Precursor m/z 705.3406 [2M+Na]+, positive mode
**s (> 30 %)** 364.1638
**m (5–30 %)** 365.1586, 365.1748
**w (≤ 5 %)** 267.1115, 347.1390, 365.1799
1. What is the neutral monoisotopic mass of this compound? 341.1739
2. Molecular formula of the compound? C19H23N3O3
3. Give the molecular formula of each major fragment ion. 364.1638 C19H23N3NaO3+
4. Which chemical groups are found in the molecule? amide; methoxy; urea; benzene ring
5. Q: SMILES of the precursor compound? COCCN(Cc1ccccc1)C(=O)c1ccc(CNC(N)=O)cc1
6. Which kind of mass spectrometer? Bruker timsTOF Pro 2
7. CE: 40 eV
